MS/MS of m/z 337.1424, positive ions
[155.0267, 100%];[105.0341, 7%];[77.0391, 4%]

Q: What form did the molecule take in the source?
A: [M+H]+
Q: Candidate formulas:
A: C15H21N4O3P (0.0 ppm), C16H21ClN4O2 (-0.5 ppm), C12H19F3N6S (+2.2 ppm), C12H22FN4O4P (-3.4 ppm); 62 CHNOPSFCl formulas within 10 ppm
Q: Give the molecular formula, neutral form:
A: C16H21ClN4O2
Q: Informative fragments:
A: 77.0391 = phenyl
Q: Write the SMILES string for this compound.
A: COc1ccc(CN2CCN(C)C(c3nc(C)no3)C2)cc1Cl
Q: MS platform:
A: Bruker timsTOF Pro 2
Q: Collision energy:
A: 40 eV
Q: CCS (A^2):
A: 184.3
